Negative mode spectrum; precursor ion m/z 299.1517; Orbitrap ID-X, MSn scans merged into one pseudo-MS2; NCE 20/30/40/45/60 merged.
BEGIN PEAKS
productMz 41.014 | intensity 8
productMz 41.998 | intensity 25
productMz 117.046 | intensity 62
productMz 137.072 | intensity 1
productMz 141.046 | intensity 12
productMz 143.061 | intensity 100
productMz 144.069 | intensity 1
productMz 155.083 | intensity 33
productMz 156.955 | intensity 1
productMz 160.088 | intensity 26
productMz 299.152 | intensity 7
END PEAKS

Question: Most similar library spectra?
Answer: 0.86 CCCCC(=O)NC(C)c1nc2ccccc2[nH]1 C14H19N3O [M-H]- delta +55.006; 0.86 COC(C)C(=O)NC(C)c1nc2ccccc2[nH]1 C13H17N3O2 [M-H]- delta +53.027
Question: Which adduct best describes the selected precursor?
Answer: [M-H]-
Question: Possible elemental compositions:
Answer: C8H22ClFN8O (+0.2 ppm), C9H20N10S (-1.1 ppm), C16H20N4O2 (+1.2 ppm), C12H25FO7 (+1.8 ppm); 13 CHNOPSFCl formulas within 5 ppm
Question: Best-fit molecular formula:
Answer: C16H20N4O2
Question: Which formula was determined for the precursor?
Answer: C16H19N4O2-
Question: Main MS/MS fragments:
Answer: 155.083 C7H11N2O2-; 143.061 C9H7N2-; 117.046 C7H5N2-
Question: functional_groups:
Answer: amide, lactam, benzene ring, imidazole
Question: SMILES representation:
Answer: CC(NC(=O)C1CCN(C)C(=O)C1)c1nc2ccccc2[nH]1
